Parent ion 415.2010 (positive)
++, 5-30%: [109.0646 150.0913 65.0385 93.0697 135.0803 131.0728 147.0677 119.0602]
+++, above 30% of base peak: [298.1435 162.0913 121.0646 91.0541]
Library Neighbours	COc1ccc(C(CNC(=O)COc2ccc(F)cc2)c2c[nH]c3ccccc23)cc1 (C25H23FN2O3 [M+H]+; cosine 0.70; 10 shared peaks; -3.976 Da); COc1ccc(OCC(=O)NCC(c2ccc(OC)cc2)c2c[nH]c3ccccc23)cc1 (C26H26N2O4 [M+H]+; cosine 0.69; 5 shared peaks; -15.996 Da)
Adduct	[M+H]+
Formula	C26H26N2O3
Precursor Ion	C26H27N2O3+
Fragments	298.1435 C18H20NO3+; 162.0913 C10H12NO+; 121.0646 C8H9O+
Diagnostic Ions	91.0541 = benzyl/tropylium
Smiles	COc1ccc(C(CNC(=O)COc2cccc(C)c2)c2c[nH]c3ccccc23)cc1
Instrument	Orbitrap ID-X, MSn scans merged into one pseudo-MS2
Collision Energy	stepped or merged NCE 15/20/40/60
